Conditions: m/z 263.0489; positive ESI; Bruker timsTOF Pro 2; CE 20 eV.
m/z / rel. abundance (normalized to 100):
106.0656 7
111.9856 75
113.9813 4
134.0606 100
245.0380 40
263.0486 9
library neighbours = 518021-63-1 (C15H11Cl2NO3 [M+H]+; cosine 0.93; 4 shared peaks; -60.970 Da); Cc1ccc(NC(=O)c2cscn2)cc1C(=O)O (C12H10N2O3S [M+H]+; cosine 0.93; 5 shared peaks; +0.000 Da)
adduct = [M+H]+
neutral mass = 262.0412
candidate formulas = C12H7F5O (-0.3 ppm), C12H10N2O3S (+1.6 ppm), C14H8F2O3 (-9.6 ppm); 45 CHNOPSFCl formulas within 10 ppm
formula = C12H10N2O3S
fragments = 245.0380 C12H9N2O2S+; 134.0606 C8H8NO+; 111.9856 C4H2NOS+; 106.0656 C7H8N+
smiles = Cc1ccc(C(=O)O)cc1NC(=O)c1cscn1
